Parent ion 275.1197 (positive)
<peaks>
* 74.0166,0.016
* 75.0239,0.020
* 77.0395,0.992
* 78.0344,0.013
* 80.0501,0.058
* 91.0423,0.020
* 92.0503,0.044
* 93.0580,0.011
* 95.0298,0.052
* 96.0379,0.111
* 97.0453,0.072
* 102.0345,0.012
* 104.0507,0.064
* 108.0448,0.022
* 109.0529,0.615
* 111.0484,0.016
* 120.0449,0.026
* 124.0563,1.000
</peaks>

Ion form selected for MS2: [M+H]+. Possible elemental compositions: C8H15FN8S (-0.1 ppm), C12H16F2N2O3 (-1.7 ppm), C15H15FN2O2 (+2.4 ppm), C11H21ClF2O3 (-8.4 ppm); 25 CHNOPSFCl formulas within 10 ppm. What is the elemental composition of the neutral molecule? C15H15FN2O2. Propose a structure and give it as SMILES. c1(NCC(=O)Nc2ccccc2OC)ccccc1F. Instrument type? Bruker timsTOF Pro 2. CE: 60 eV. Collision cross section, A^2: 162.7.
